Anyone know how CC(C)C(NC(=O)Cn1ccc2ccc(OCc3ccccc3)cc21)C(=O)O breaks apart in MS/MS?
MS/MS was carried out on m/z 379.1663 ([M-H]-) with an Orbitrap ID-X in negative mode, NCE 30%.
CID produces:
116.071 100 C5H10NO2-
131.037 9 C8H5NO-
132.044 31 C8H6NO-
144.044 23 C9H6NO-
145.052 7
158.060 9 C10H8NO-
222.091 3 C15H12NO-
243.112 7 C14H15N2O2-
244.120 9 C14H16N2O2-
288.110 9 C15H16N2O4-
335.174 3 C21H23N2O2-
379.164 7 C22H23N2O4-
